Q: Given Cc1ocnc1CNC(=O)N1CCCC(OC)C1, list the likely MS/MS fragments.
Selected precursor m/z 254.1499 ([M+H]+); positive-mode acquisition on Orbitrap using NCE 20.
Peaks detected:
- 116.107,100 "C6H14NO+"
- 142.086,27 "C7H12NO2+"
- 84.080,14 "C5H10N+"
- 96.044,13 "C5H6NO+"
- 139.050,9 "C6H7N2O2+"
- 159.112,8 "C7H15N2O2+"
- 254.150,8 "C12H20N3O3+"
- 160.096,4
